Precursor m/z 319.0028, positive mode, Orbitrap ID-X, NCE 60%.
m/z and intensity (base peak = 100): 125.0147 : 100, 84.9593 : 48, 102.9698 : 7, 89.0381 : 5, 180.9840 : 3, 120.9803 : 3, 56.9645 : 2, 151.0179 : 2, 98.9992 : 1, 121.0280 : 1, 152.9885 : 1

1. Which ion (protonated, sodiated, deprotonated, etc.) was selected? [M+H]+
2. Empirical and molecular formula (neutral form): C11H6ClF3N4S
3. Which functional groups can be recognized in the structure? benzene ring; trifluoromethyl; aryl chloride
4. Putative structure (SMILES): FC(F)(F)c1nnc2sc(Cc3ccccc3Cl)nn12
5. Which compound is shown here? 6-(2-chlorobenzyl)-3-(trifluoromethyl)[1,2,4]triazolo[3,4-b][1,3,4]thiadiazole
